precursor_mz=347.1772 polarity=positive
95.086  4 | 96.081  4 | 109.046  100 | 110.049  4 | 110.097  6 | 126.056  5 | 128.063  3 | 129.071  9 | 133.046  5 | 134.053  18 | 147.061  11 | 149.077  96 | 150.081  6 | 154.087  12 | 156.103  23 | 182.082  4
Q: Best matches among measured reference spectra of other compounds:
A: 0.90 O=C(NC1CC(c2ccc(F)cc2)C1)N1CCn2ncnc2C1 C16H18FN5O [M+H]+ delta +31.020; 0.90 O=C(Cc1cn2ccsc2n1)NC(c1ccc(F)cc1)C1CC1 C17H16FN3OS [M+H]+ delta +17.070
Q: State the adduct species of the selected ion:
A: [M+H]+
Q: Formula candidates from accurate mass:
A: C19H23FN2O3 (+1.9 ppm), C19H26ClF3 (+7.0 ppm), C12H28FN2O6P (+8.7 ppm); 57 CHNOPSFCl formulas within 10 ppm
Q: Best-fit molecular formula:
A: C19H23FN2O3
Q: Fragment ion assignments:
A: 182.082 C9H12NO3+; 156.103 C8H14NO2+; 149.077 C10H10F+; 147.061 C10H8F+; 134.053 C9H7F+; 133.046 C9H6F+; 110.097 C7H12N+; 109.046 C7H6F+
Q: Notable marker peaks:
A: 109.046 = fluorobenzyl
Q: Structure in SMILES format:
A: O=C(NC1CCCc2cc(F)ccc21)N1CCC2(CCOC2=O)CC1
Q: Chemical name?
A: N-(6-fluoro-1,2,3,4-tetrahydronaphthalen-1-yl)-1-oxo-2-oxa-8-azaspiro[4.5]decane-8-carboxamide
Q: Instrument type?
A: Bruker timsTOF Pro 2
Q: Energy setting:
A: 60 eV
Q: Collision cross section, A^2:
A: 180.2
